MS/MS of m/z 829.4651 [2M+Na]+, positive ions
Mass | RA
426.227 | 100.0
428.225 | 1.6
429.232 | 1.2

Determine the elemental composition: C24H29N5O. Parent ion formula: C48H58N10NaO2+. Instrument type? Bruker timsTOF Pro 2. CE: 60 eV. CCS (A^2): 277.7.
